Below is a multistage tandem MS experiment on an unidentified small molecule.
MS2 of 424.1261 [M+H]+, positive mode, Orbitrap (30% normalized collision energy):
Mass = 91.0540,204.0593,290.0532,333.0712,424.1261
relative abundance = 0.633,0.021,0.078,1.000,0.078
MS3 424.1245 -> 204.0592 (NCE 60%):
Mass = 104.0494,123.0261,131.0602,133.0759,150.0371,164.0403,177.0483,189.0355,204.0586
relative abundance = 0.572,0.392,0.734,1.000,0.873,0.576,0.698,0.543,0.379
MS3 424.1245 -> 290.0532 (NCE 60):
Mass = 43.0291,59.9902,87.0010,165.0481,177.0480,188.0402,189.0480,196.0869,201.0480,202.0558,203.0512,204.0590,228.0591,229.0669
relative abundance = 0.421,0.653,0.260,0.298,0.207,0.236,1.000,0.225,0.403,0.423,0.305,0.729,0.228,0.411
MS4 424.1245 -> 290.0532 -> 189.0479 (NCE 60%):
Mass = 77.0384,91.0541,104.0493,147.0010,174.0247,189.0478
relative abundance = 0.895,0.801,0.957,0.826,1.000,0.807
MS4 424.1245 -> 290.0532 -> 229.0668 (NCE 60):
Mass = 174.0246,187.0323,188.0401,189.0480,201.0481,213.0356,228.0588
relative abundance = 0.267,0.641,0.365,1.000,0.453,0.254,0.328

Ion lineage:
C21H22N5OS2+ -(C11H12N2OS)-> C10H10N3S+
C21H22N5OS2+ -(C9H10O)-> C12H12N5S2+ -(C2H3N3S)-> C10H9N2S+
C21H22N5OS2+ -(C9H10O)-> C12H12N5S2+ -(HN2S)-> C12H11N3S+
FORMULA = C21H21N5OS2
SMILES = O=C(C)CSc1nnc(-c2sc3nc(C)cc(C)c3c2N)n1Cc1ccccc1
